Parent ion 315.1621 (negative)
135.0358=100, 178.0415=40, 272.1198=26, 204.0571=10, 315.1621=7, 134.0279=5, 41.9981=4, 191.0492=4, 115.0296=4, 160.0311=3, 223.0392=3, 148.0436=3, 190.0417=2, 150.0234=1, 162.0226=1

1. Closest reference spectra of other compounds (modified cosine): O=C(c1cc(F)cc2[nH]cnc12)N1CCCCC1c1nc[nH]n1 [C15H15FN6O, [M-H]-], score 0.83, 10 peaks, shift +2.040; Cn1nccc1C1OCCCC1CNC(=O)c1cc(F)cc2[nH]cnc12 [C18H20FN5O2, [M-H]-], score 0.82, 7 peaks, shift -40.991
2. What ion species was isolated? [M-H]-
3. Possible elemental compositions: C9H25FN6O3S (+0.3 ppm), C17H21FN4O (-1.8 ppm), C20H20N4 (+1.8 ppm), C16H25FO5 (+2.4 ppm), C14H27F3O2S (+3.1 ppm); 13 CHNOPSFCl formulas within 5 ppm
4. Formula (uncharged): C17H21FN4O
5. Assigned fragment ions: 272.1198 C15H15FN3O-, 135.0358 C7H4FN2-, 134.0279 C7H3FN2-, 115.0296 C7H3N2-, 41.9981 CNO-
6. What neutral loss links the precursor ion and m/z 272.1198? C2H5N
7. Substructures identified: amide; tertiary amine; benzene ring; piperidine; pyrrolidine; imidazole; aryl fluoride
8. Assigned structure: CN1CCC2(CCCN2C(=O)c2cc(F)cc3[nH]cnc23)CC1
9. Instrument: Orbitrap ID-X
10. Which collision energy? NCE 60%
